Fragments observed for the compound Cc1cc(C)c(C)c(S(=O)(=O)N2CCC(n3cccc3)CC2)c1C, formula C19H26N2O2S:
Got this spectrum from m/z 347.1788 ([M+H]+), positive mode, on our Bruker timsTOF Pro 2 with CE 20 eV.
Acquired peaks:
| m/z | rel. int. |
|---|---|
| 82.066 | 7 |
| 133.102 | 90 |
| 149.108 | 6 |
| 150.116 | 6 |
| 151.114 | 2 |
| 161.108 | 3 |
| 197.064 | 6 |
| 226.091 | 5 |
| 280.137 | 39 |
| 347.179 | 100 |
CCS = 185.7
